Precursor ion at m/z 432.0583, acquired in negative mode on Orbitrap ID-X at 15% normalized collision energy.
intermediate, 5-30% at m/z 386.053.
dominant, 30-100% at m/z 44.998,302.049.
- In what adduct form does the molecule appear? [M+HCOO]-
- Which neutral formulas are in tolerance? C19H17NO4S2 (+0.5 ppm), C9H19Cl2F3N5O2P (-1.2 ppm), C14H17F4NO3S2 (+3.9 ppm), C22H8F3N3O (-4.8 ppm); 86 CHNOPSFCl formulas within 5 ppm
- Formula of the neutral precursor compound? C19H17NO4S2
- Which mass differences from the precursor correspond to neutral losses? CH2O2 (formic acid from the adduct) to 386.053
- Compute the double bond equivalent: 12
- Please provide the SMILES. O=C(NCC(O)(c1ccsc1)c1cccs1)c1cccc2c1OCCO2
